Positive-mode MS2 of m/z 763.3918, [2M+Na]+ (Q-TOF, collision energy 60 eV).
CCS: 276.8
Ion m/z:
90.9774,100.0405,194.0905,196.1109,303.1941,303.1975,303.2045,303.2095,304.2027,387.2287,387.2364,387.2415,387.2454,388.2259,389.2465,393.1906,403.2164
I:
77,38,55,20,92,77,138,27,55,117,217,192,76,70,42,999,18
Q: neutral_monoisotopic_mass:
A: 370.2005
Q: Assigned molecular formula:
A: C20H26N4O3
Q: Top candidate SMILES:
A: CCc1ccc(CC)c(NC(=O)C2OCC(=O)N(C)C2c2cnn(C)c2)c1
